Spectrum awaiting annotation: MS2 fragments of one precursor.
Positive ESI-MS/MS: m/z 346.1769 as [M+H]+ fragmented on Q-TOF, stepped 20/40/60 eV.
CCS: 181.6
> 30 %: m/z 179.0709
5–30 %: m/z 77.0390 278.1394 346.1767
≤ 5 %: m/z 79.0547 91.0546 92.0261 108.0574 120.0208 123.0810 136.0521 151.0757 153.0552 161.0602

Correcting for [M+H]+, the parent compound comes out at 346.1769 - 1.0073 = 345.1696 Da.
Only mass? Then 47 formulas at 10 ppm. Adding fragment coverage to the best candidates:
C11H23N9O2S +0.2 ppm, 100%
C18H23N3O4 +2.2 ppm, 100%
C12H24N7O3P +5.2 ppm, 100%
C11H20FN9O3 +6.7 ppm, 100%
Candidate C18H23N3O4 preferred (+2.2 ppm, RDBE 9); candidates such as C11H23N9O2S achieve the same coverage only with more heteroatom kinds.
Fragments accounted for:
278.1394 C15H20NO4+, loss of C3H4N2
179.0709 C10H11O3+, loss of C8H13N3O
153.0552 C8H9O3+, loss of C10H15N3O
151.0757 C9H11O2+, loss of C9H13N3O2
77.0390 C6H5+, loss of C12H19N3O4; phenyl
Annotation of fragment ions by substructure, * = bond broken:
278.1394 *C1CC(OC)CN1Cc1cc(OC)c2c(c1)OCCO2
179.0709 *Cc1cc(OC)c2c(c1)OCCO2
153.0552 *Oc1cc(*)cc2c1OCCO2
151.0757 *Cc1cc(*)c2c(c1)OCCO2
Spectrum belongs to 2-[(4R)-4-methoxy-1-[(8-methoxy-2,3-dihydro-1,4-benzodioxin-6-yl)methyl]pyrrolidin-2-yl]-1H-imidazole (C18H23N3O4); structure given as COc1cc(CN2CC(OC)CC2c2ncc[nH]2)cc2c1OCCO2.
Record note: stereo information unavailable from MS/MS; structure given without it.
